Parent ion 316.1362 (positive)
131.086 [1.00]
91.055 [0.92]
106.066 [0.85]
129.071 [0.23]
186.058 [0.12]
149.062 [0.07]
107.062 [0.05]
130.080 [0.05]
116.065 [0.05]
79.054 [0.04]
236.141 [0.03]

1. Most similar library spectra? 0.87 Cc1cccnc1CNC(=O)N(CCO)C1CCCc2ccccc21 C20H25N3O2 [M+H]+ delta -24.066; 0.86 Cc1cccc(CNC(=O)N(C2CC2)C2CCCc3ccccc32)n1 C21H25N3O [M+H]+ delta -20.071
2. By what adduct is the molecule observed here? [M+H]+
3. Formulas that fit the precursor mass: C10H17N7O5 (-0.6 ppm), C18H21NO2S (-1.2 ppm), C9H23FN5O2PS (-1.5 ppm), C9H22ClN5O5 (-6.4 ppm), C21H17NO2 (+9.5 ppm); 40 CHNOPSFCl formulas within 10 ppm
4. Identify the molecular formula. C18H21NO2S
5. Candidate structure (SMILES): CS(=O)(=O)Cc1ccccc1NCC1CC1c1ccccc1
6. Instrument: Bruker timsTOF Pro 2
7. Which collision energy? 20/40/60 eV combined
8. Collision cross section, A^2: 242.4
